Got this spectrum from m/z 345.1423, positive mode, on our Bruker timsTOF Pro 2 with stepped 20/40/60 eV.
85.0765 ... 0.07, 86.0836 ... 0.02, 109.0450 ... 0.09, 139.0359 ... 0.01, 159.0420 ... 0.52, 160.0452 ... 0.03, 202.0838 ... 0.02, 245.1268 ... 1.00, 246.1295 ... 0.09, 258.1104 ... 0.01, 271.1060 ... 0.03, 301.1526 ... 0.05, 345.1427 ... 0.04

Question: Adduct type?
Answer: [M+H]+
Question: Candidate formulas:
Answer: C16H19F3N2O3 (+0.7 ppm), C13H24Cl2F2N4 (+1.2 ppm), C12H26Cl2N4O3 (-9.2 ppm), C11H26Cl2N6S (+9.7 ppm); 71 CHNOPSFCl formulas within 10 ppm
Question: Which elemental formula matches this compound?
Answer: C16H19F3N2O3
Question: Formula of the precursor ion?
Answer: C16H20F3N2O3+
Question: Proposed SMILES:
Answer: C(c1ccc(C(F)(F)F)cc1)N1CCN(C(=O)C(C)C(=O)O)CC1
